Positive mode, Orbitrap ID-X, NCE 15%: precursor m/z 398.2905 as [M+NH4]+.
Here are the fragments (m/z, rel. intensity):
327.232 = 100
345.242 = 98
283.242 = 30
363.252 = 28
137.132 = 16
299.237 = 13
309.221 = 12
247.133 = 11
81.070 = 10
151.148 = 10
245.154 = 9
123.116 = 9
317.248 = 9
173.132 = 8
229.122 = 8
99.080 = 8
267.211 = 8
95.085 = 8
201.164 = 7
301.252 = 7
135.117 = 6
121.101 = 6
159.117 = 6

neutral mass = 380.2563
precursor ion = C22H40NO5+
fragments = 363.252 C22H35O4+, 345.242 C22H33O3+, 327.232 C22H31O2+, 283.242 C21H31+, 137.132 C10H17+
formula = C22H36O5
rdbe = 5
class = Fatty Acyls / Fatty acids and conjugates
groups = carboxylic acid, ketone, alcohol
smiles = CCCCC(C)CC(O)C=CC1C(O)CC(=O)C1CCCCC=CC(=O)O
name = Limaprost
